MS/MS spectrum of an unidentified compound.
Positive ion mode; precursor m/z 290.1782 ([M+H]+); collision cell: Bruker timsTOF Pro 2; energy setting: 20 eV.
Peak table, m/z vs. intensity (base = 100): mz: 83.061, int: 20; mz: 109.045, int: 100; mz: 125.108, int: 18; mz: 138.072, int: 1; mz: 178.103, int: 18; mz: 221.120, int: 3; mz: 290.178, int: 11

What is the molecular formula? C15H20FN5. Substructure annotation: tertiary amine, benzene ring, aryl fluoride. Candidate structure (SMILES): CCCn1nnnc1CN(Cc1ccc(F)cc1)C1CC1.
